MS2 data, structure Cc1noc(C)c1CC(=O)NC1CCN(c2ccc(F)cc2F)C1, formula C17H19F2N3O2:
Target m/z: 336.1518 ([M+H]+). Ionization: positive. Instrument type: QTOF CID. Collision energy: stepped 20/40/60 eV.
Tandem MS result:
68.0498 13 = C4H6N+, 110.0607 19, 140.0314 40 = C7H4F2N+, 142.0471 12 = C7H6F2N+, 180.0625 7 = C10H8F2N+, 182.0782 61 = C10H10F2N+, 199.1045 8 = C10H13F2N2+, 336.1525 100 = C17H20F2N3O2+
CCS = 179.1
